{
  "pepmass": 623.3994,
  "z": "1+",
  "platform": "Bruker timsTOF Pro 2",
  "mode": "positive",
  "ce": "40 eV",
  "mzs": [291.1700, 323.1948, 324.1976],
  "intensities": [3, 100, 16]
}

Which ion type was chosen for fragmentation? [2M+Na]+
Monoisotopic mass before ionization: 300.2049
State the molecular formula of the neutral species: C15H28N2O4
Formula, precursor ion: C30H56N4NaO8+
